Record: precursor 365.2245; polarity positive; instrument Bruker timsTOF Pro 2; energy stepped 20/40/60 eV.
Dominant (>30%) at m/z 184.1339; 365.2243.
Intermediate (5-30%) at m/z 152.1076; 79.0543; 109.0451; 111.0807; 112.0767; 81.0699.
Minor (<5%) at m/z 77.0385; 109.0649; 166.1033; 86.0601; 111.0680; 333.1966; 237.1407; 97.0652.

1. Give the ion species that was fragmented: [M+H]+
2. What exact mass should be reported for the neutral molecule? 364.2162
3. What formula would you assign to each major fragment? 184.1339 C10H18NO2+; 112.0767 C6H10NO+; 111.0807 C7H11O+; 109.0649 C7H9O+; 109.0451 C7H6F+; 81.0699 C6H9+; 79.0543 C6H7+; 77.0385 C6H5+
4. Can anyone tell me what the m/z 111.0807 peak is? C7H11O+
5. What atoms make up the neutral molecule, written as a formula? C20H29FN2O3
6. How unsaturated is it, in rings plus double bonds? 7
7. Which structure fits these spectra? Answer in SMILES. O1CCN(CC(=O)N(CC)Cc2cccc(F)c2)C2CC(OC)CCC12
8. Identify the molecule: N-ethyl-N-[(3-fluorophenyl)methyl]-2-(6-methoxy-octahydro-2H-1,4-benzoxazin-4-yl)acetamide
